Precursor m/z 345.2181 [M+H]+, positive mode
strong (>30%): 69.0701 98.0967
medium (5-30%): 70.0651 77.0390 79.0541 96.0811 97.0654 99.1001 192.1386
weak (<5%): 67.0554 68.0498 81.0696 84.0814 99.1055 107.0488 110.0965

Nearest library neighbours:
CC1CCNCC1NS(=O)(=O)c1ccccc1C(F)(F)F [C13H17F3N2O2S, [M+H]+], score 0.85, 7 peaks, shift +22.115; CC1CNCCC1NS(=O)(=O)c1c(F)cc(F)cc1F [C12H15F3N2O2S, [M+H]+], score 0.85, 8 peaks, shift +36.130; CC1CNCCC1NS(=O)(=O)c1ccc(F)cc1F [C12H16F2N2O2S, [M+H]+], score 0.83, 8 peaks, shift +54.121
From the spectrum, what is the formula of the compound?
C20H28N2O3
What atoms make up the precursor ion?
C20H29N2O3+
Annotate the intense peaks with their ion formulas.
192.1386 C12H18NO+; 98.0967 C6H12N+; 97.0654 C6H9O+; 96.0811 C6H10N+; 69.0701 C5H9+
Give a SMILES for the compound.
O=C(NCC(=O)N1CCC(COc2ccccc2)CC1)C1CCCC1
Instrument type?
Bruker timsTOF Pro 2
CE:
60 eV
CCS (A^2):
190.5
